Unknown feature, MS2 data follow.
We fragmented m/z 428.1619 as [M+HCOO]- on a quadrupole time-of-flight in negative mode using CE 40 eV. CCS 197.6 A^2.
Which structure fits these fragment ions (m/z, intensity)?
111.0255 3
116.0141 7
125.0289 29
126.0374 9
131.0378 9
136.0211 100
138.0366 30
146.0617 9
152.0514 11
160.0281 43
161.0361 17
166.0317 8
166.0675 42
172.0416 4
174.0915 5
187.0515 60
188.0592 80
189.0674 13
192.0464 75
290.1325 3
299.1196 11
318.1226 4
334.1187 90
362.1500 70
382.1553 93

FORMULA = C21H22FN3O3
SMILES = N(C(=O)c1cccc(CNC(=O)CN2CCOc3cccc(F)c32)c1)C1CC1
